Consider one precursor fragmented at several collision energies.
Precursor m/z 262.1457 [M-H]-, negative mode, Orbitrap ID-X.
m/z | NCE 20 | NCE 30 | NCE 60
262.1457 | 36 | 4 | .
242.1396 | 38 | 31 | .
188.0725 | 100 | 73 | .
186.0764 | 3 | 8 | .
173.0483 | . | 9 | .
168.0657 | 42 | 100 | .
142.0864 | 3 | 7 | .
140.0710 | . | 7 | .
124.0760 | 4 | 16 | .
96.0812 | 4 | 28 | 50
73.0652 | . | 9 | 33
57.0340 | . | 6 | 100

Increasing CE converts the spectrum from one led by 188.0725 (C8H11FNO3-) to one led by 57.0340 (C3H5O-).
fragments	242.1396 C12H20NO4-; 188.0725 C8H11FNO3-; 168.0657 C8H10NO3-; 124.0760 C7H10NO-; 96.0812 C6H10N-; 73.0652 C4H9O-; 57.0340 C3H5O-
formula	C12H22FNO4
smiles	CN(C(=O)OC(C)(C)C)C(CC(C)(C)F)C(=O)O
